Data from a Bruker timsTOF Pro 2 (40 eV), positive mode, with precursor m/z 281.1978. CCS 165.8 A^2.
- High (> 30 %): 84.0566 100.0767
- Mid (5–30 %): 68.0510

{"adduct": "[M+H]+", "formula": "C14H24N4O2", "smiles": "CCC(CC)C(=O)N1CC(OC)CC1c1nncn1C"}
